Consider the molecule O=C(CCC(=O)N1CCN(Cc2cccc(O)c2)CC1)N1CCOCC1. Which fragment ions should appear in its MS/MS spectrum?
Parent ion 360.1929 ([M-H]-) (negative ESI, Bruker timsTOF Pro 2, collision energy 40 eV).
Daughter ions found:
abundant, >30%: m/z 245.1295 [C14H17N2O2-] / 273.1263 [C15H17N2O3-]
less abundant, 5-30%: m/z 99.0080 / 106.0423 / 107.0510 [C7H7O-] / 191.1194 [C11H15N2O-] / 229.1346 [C14H17N2O-]
low abundance, <5%: m/z 189.1047 [C11H13N2O-] / 274.1255 / 291.1359 [C15H19N2O4-]
CCS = 184.1
